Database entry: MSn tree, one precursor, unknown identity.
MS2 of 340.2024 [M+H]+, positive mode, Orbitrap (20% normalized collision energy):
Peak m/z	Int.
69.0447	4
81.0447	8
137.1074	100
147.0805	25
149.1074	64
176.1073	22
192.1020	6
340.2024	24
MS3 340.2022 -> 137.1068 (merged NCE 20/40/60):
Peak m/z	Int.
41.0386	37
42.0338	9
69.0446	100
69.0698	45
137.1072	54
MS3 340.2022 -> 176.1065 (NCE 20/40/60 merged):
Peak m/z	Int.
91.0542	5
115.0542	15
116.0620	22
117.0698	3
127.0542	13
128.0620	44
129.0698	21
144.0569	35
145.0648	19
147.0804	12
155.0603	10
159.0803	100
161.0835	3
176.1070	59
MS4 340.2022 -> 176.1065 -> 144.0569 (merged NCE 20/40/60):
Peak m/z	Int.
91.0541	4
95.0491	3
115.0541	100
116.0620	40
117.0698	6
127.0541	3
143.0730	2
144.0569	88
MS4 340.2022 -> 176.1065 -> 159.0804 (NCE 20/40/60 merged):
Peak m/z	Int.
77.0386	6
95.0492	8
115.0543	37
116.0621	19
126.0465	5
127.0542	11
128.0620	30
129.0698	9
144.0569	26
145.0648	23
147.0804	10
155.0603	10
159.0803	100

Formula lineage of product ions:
C20H26N3O2+ -(C12H13NO2)-> C8H13N2+
C20H26N3O2+ -(C9H12N2O)-> C11H14NO+ -(CH6N)-> C10H8O+
C20H26N3O2+ -(C9H12N2O)-> C11H14NO+ -(H3N)-> C11H11O+
FORMULA	C20H25N3O2
NAME	N-{[1-(cyclobutylmethyl)-1H-pyrazol-4-yl]methyl}-7-methoxy-2,3-dihydro-1H-indene-1-carboxamide
SMILES	COc1cccc2c1C(C(=O)NCc1cnn(CC3CCC3)c1)CC2
